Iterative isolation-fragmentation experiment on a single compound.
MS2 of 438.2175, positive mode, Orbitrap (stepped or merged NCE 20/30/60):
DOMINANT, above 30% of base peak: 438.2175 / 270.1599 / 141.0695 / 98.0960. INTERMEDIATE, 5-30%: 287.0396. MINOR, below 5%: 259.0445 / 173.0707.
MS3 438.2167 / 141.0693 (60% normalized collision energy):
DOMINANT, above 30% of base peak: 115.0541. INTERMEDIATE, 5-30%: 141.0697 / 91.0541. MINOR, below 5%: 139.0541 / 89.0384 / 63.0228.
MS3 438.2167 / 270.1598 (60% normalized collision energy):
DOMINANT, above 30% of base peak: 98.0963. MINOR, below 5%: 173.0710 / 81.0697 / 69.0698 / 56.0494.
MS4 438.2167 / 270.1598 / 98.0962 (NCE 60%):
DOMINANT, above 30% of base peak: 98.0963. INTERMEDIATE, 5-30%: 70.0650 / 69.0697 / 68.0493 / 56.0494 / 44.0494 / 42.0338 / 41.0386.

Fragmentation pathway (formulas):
C28H28N3O2+, minus C17H19N3O2 gives C11H9+
C28H28N3O2+, minus C12H8O gives C16H20N3O+, minus C10H8N2O gives C6H12N+
Adduct: [M+H]+. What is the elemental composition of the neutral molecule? C28H27N3O2. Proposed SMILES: O=C(Cc1cccc2ccccc12)N1CCC(Cn2nc(-c3ccccc3)ccc2=O)CC1. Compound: 2-({1-[2-(naphthalen-1-yl)acetyl]piperidin-4-yl}methyl)-6-phenyl-2,3-dihydropyridazin-3-one.
